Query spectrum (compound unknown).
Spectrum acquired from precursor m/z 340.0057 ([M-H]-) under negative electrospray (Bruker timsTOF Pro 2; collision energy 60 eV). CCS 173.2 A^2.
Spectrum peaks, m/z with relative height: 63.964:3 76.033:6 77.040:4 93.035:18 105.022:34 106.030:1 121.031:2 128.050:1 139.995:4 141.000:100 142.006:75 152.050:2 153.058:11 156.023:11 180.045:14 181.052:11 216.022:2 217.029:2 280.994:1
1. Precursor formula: C14H11ClNO5S-
2. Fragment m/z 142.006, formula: C6H5ClNO-
3. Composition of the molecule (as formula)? C14H12ClNO5S
4. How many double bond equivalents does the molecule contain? 9
5. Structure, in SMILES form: c1(S(=O)(=O)Nc2cc(OC)ccc2Cl)ccc(C(=O)O)cc1
